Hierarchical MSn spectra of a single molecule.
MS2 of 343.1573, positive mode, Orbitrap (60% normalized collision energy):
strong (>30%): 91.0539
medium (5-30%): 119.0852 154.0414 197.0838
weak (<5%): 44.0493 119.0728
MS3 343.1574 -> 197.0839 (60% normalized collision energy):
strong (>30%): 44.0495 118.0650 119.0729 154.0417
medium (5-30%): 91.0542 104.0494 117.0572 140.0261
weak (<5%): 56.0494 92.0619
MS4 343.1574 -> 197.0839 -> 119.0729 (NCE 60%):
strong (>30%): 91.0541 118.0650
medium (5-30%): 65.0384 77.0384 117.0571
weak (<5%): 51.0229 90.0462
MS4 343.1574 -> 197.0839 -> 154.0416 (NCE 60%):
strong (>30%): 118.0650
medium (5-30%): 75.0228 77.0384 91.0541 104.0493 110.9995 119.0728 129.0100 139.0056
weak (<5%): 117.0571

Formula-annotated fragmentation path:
C20H24ClN2O+ -(C10H10O)-> C10H14ClN2+ -(C2H5ClN)-> C8H9N+
C20H24ClN2O+ -(C10H10O)-> C10H14ClN2+ -(C2H5N)-> C8H9ClN+
- Ion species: [M+H]+
- Molecular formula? C20H23ClN2O
- Putative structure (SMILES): c1ccccc1C(CC)C(=O)N1CCN(c2cccc(Cl)c2)CC1
